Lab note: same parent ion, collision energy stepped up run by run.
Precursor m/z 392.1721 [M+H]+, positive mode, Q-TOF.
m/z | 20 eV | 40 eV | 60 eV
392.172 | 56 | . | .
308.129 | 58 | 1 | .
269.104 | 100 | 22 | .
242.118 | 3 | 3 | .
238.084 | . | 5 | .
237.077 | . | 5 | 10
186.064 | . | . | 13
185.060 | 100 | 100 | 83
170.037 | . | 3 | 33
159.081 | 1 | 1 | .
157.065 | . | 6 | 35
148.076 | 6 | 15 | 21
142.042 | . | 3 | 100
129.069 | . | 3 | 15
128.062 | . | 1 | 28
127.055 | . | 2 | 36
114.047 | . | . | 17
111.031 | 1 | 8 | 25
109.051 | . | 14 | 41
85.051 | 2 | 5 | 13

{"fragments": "308.129 C19H18NO3+; 269.104 C14H13N4O2+; 185.060 C12H9O2+; 157.065 C11H9O+; 148.076 C9H10NO+; 129.069 C10H9+; 128.062 C10H8+; 85.051 C2H5N4+", "formula": "C21H21N5O3", "smiles": "O(C)c1cccc(C2C(C(=O)Nc3ccccc3OC)=C(C)Nc3ncnn32)c1", "name": "N-(2-methoxyphenyl)-7-(3-methoxyphenyl)-5-methyl-4H,7H-[1,2,4]triazolo[1,5-a]pyrimidine-6-carboxamide"}
